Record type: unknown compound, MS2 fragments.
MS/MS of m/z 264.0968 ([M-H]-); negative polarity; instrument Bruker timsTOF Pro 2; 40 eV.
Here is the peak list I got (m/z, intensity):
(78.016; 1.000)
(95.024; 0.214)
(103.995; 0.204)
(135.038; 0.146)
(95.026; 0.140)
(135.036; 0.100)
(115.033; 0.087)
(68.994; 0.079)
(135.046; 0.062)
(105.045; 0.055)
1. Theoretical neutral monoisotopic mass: 265.1038
2. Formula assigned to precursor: C10H13F3N3O2-
3. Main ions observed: 135.038 C4H5F2N2O-; 105.045 C6H5N2-; 103.995 C3F2NO-; 78.016 C2H2F2N-; 68.994 CF3-
4. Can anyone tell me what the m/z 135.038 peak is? C4H5F2N2O-
5. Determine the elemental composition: C10H14F3N3O2
6. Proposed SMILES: c1(C)noc(C)c1CN(C)C(=O)NCC(F)(F)F
